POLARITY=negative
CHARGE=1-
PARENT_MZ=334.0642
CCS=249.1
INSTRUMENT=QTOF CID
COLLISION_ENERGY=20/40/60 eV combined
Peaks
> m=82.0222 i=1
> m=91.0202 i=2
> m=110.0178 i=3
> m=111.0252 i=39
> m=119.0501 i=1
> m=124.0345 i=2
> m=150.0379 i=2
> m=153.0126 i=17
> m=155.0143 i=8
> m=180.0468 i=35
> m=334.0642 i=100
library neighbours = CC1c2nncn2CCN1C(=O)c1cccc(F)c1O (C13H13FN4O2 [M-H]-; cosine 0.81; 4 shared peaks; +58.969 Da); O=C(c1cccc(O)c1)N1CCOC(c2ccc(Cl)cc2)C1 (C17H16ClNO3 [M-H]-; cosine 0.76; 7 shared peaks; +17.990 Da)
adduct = [M-H]-
formula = C17H15ClFNO3
fragments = 180.0468 C9H7FNO2-, 111.0252 C6H4FO-
name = 2-[2-(2-chlorophenyl)morpholine-4-carbonyl]-3-fluorophenol
smiles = c1ccc(O)c(C(=O)N2CCOC(c3ccccc3Cl)C2)c1F
